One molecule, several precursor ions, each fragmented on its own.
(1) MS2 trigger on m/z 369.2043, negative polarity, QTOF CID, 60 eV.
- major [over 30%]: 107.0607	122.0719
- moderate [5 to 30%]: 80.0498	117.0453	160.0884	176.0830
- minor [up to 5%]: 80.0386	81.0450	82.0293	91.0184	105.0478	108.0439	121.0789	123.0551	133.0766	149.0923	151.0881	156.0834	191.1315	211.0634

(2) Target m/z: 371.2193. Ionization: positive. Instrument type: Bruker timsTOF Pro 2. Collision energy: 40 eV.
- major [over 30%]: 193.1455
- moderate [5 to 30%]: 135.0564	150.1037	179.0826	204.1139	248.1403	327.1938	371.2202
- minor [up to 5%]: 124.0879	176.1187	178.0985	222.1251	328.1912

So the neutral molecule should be 370.2116 from 369.2043 as [M-H]-; 370.2120 from 371.2193 as [M+H]+.
{"formula": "C19H26N6O2", "fragments": "from the [M-H]- precursor, 176.0830 C9H10N3O-, 122.0719 C6H8N3-, 117.0453 C7H5N2-, 107.0607 C6H7N2-, 80.0498 C5H6N-", "smiles": "Cc1cc(N2CCN(C(=O)c3n[nH]c4c3CC(C)OC4C)CC2)nc(C)n1"}
